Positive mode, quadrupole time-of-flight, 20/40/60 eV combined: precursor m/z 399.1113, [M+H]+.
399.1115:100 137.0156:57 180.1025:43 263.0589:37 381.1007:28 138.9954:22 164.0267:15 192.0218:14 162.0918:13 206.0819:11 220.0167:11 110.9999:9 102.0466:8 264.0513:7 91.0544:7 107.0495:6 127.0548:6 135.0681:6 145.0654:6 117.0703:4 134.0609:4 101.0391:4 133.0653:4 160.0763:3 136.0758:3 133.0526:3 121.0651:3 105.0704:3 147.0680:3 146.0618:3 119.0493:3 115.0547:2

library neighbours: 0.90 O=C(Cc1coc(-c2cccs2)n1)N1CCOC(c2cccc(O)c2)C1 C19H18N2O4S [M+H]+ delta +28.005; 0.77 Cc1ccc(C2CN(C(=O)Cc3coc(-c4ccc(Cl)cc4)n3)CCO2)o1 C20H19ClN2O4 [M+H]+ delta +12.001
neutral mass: 398.1033
formula: C21H19ClN2O4
precursor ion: C21H20ClN2O4+
neutral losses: H2O (water) to 381.1007
smiles: C1CN(C(=O)Cc2coc(-c3ccc(Cl)cc3)n2)CC(c2cccc(O)c2)O1
